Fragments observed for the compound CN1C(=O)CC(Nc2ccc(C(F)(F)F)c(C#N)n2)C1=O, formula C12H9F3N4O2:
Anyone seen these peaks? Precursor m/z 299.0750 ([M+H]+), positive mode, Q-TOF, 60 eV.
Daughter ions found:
171.017;100 C7H2F3N2+ | 141.026;31 C6H3F2N2+ | 112.040;24 C5H6NO2+ | 151.011;18 | 188.044;17
84.045;15 C4H6NO+ | 167.043;14 | 189.028;9 | 68.995;9 CF3+ | 168.037;7 C7H4F2N3+
140.030;6 | 114.015;5 | 212.042;5 C9H5F3N3+ | 113.020;4 | 160.037;4
214.061;4 C11H8N3O2+ | 121.021;4 | 153.028;4 | 144.054;4 C8H6N3+
